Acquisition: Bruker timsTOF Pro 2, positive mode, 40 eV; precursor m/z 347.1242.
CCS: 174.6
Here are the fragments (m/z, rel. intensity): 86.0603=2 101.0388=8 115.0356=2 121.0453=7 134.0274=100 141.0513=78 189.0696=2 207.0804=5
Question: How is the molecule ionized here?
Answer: [M+H]+
Question: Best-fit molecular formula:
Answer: C15H20F2N2O3S
Question: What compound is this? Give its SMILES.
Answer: C(C)(c1ccc(F)c(F)c1)N(C)C(=O)CCN1CCCS1(=O)=O
